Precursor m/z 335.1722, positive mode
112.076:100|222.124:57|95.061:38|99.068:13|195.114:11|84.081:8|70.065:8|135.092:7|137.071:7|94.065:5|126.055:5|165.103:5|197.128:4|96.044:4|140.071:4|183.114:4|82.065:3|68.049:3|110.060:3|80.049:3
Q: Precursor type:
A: [M+H]+
Q: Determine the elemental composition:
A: C16H22N4O4
Q: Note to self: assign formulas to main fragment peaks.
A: 222.124 C11H16N3O2+, 195.114 C10H15N2O2+, 112.076 C6H10NO+, 95.061 C5H7N2+, 84.081 C5H10N+
Q: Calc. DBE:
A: 8
Q: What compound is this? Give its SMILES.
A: C(c1cc(COC)on1)N1CC(C)OC(c2nc(C3CC3)no2)C1
Q: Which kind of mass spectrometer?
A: Bruker timsTOF Pro 2
Q: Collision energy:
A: 40 eV
Q: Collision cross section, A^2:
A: 179.0
